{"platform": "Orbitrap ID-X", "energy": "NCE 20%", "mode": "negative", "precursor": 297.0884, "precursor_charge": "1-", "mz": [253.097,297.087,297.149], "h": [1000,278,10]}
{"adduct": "[M-H]-", "neutral_mass": "298.0954", "candidate_formulas": "C16H14N2O4 (+1.1 ppm), C9H20ClN4O3P (-1.6 ppm), C8H15F5N2O4 (+1.6 ppm), C17H10N6 (-3.4 ppm), C12H18F3O3P (+3.7 ppm); 21 CHNOPSFCl formulas within 5 ppm", "formula": "C16H14N2O4", "fragments": "253.097 C15H13N2O2-", "neutral_losses": "CO2 (carbon dioxide) to 253.097", "class": "1-benzopyrans", "name": "amlexanox", "smiles": "CC(C)c1ccc2oc3nc(N)c(C(=O)O)cc3c(=O)c2c1"}
